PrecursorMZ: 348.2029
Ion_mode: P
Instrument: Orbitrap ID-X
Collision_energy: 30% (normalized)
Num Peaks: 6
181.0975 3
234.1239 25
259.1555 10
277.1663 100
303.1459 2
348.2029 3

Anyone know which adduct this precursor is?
[M+H]+
Anyone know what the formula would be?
C17H25N5O3
Main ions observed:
277.1663 C14H21N4O2+; 259.1555 C14H19N4O+; 234.1239 C12H16N3O2+
Write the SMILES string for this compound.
CCNC(=O)N1CCN(C(=O)c2cc(N3CCOCC3)ccn2)CC1
